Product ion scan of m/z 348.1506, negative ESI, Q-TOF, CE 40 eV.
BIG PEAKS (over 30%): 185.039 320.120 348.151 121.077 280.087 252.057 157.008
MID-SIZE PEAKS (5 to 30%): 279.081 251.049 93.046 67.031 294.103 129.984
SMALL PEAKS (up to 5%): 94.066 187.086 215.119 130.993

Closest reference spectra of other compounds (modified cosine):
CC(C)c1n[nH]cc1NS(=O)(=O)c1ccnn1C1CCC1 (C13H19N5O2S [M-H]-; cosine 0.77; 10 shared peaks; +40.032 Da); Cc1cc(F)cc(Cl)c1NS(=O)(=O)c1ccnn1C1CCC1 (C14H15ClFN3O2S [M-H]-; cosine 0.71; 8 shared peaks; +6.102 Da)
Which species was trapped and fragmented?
[M-H]-
What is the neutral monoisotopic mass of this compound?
349.1572
Candidate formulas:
C16H29ClNO3P (+1.5 ppm), C16H23N5O2S (+1.8 ppm), C13H21F6N3O (-2.9 ppm), C20H25ClFNO (-8.6 ppm); 54 CHNOPSFCl formulas within 10 ppm
Formula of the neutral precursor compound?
C16H23N5O2S
Give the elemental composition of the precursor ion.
C16H22N5O2S-
What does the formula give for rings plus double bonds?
8
Which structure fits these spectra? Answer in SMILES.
Cc1c(NS(=O)(=O)c2ccnn2C2CCC2)cnn1C1CCCC1
